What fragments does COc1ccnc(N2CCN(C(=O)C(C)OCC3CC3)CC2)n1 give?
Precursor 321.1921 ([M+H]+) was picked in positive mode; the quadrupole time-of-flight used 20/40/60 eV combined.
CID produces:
267.1467 | 1000; 152.0798 | 293; 321.1947 | 269; 195.1243 | 226; 83.0234 | 67; 206.1306 | 63;
178.0972 | 62; 164.0845 | 52
CCS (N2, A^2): 173.1
